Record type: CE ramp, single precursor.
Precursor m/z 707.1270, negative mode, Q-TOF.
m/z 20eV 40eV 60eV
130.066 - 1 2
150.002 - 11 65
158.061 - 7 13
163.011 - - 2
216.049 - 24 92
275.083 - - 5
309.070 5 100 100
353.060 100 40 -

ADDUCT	[2M-H]-
FRAGMENTS	353.060 C18H13N2O4S-; 158.061 C10H8NO-; 150.002 C7H4NOS-
FORMULA	C18H14N2O4S
NAME	2-[2-(furan-2-yl)-1,3-thiazole-5-carbonyl]-1,2,3,4-tetrahydroisoquinoline-3-carboxylic acid
SMILES	O=C(O)C1Cc2ccccc2CN1C(=O)c1cnc(-c2ccco2)s1
